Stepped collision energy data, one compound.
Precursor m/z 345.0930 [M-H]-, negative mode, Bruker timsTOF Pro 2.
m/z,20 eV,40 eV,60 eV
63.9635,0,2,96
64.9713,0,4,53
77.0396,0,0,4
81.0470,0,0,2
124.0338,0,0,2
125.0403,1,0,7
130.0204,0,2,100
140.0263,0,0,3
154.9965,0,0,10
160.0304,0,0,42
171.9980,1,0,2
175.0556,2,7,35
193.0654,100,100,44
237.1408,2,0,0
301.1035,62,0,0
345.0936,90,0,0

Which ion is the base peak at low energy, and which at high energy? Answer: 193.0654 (C6H13N2O3S-) and 130.0204 (C4H6N2OS-), respectively.
Write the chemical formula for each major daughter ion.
301.1035 C13H18FN2O3S-, 193.0654 C6H13N2O3S-, 130.0204 C4H6N2OS-, 64.9713 HO2S-, 63.9635 O2S-
Assigned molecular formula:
C14H19FN2O5S
Elucidated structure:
C1(CNS(=O)(=O)c2cc(C(=O)O)cc(F)c2C)CN(C)CCO1
Identify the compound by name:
3-fluoro-4-methyl-5-{[(4-methylmorpholin-2-yl)methyl]sulfamoyl}benzoic acid
